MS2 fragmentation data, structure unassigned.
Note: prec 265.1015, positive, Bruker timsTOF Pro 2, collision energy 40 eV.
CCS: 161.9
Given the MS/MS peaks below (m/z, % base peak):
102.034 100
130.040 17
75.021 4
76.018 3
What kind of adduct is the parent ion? [M+H-NH3]+. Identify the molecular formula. C13H19N3O2S. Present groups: primary amine; nitrile; sulfonamide; benzene ring. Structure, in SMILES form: CCC(N)(CC)CNS(=O)(=O)c1cccc(C#N)c1.
